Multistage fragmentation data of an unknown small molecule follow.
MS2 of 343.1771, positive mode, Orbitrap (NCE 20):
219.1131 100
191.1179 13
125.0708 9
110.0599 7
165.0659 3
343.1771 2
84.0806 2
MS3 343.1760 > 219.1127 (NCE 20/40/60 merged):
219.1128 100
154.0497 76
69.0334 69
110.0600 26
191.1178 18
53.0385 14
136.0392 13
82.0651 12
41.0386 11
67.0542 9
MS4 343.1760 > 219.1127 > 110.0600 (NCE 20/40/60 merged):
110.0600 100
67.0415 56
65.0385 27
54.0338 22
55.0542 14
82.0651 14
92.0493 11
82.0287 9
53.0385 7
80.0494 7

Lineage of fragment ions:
C18H23N4O3+ -(C6H8N2O)-> C12H15N2O2+ -(C6H7NO)-> C6H8NO+
Adduct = [M+H]+
Formula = C18H22N4O3
Smiles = Cc1cc(C)nc(OC2CCCN(C(=O)c3cc(C4CC4)on3)C2)n1
